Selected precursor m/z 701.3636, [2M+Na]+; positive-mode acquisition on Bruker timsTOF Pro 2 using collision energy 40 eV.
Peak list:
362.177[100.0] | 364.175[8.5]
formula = C18H29NO3S
fragments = 362.177 C18H29NNaO3S+
